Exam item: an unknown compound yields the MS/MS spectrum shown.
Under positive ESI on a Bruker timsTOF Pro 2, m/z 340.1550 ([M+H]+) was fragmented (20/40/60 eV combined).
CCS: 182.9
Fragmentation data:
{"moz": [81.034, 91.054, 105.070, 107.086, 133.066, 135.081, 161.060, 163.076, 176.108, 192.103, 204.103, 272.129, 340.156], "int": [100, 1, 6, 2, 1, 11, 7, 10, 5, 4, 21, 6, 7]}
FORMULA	C20H21NO4
SMILES	Cc1cccc(OCC(=O)N(Cc2ccco2)Cc2ccco2)c1C
